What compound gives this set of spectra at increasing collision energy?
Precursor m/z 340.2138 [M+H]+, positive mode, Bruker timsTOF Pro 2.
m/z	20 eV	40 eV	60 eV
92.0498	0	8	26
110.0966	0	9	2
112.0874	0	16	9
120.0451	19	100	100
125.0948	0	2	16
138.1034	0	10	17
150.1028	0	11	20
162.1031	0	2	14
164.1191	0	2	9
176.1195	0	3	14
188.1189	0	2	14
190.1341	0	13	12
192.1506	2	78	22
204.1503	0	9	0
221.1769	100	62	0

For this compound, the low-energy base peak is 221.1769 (C12H21N4+) and the high-energy base peak is 120.0451 (C7H6NO+).
Formula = C19H25N5O
Smiles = CC(C)c1n[nH]c(C2CN(C(=O)Cc3ccncc3)CC2C2CC2)n1
Name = 1-[(3R,4R)-3-cyclopropyl-4-[3-(propan-2-yl)-1H-1,2,4-triazol-5-yl]pyrrolidin-1-yl]-2-(pyridin-4-yl)ethan-1-one
